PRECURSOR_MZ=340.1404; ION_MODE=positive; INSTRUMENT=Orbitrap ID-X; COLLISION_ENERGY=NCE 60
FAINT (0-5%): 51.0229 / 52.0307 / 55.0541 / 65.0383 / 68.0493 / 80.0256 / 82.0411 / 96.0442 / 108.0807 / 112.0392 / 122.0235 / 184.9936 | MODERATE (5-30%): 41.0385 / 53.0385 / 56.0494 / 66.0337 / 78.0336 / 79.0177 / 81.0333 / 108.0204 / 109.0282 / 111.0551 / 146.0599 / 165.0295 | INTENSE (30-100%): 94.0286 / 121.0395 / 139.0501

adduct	[M+H]+
formula	C17H17N5O3
smiles	Cc1ccc(NC(=O)NNC(=O)c2ccc(Cn3cccn3)o2)cc1
